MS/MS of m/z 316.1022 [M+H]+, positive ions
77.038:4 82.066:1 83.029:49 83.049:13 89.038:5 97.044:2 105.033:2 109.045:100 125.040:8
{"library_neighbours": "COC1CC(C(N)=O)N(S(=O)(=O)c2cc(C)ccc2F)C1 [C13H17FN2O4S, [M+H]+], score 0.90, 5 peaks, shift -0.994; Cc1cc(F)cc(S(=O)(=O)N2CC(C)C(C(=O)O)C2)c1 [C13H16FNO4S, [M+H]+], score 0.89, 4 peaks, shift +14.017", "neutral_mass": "315.0941", "formula": "C14H18FNO4S", "precursor_ion": "C14H19FNO4S+", "fragments": "109.045 C7H6F+, 89.038 C7H5+, 83.049 C5H7O+, 77.038 C6H5+", "diagnostic_ions": "109.045 = fluorobenzyl, 77.038 = phenyl", "smiles": "Cc1cccc(S(=O)(=O)N2CCOCC23CCOC3)c1F", "instrument": "Bruker timsTOF Pro 2", "collision_energy": "60 eV", "ccs": "157.0"}
